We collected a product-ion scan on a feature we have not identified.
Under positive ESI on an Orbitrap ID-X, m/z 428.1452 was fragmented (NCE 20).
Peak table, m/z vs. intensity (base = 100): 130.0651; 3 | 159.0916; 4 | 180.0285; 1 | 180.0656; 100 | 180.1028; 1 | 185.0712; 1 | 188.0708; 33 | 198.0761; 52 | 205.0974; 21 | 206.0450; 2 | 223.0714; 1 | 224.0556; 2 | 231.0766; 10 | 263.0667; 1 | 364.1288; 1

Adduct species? [M+H]+
Elemental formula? C21H21N3O7
Top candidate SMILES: N(C(=O)Nc1cc(OC)c(OC)cc1C(=O)O)C(Cc1c[nH]c2ccccc12)C(=O)O
